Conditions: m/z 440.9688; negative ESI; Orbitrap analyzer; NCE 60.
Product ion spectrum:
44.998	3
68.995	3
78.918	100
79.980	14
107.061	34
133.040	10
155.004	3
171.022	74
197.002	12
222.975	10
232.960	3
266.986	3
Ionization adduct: [M+Cl]-
Deduce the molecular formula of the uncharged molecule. C17H15BrN2O3S
Which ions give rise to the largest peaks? 222.975 C10H8BrO-; 79.980 H2NO2S-; 78.918 Br-
Detected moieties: amide; sulfonamide; benzene ring; aryl bromide
Canonical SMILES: NS(=O)(=O)c1cccc(NC(=O)C2C3Cc4c(Br)cccc4C32)c1
